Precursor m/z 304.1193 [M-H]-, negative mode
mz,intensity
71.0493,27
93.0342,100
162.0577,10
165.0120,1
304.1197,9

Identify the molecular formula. C16H19NO5. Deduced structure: O=C(O)C1CN(C(=O)c2ccccc2OCC2CC2)CCO1. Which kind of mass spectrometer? Bruker timsTOF Pro 2. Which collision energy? 40 eV. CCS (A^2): 180.2.
